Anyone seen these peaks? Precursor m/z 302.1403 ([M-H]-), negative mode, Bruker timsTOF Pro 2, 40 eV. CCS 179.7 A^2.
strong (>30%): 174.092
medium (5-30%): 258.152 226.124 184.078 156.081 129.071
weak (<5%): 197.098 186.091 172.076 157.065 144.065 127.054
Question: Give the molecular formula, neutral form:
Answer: C17H21NO4
Question: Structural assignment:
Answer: COC1(C(=O)O)CCN(C(=O)C2CCc3ccccc3C2)C1
